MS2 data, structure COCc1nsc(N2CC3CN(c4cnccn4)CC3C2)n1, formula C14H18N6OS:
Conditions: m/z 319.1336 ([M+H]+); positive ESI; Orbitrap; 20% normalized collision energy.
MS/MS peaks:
peakList = {180.9842: 165, 198.9948: 30, 287.1076: (593, "C13H15N6S+"), 319.1337: (999, "C14H19N6OS+")}
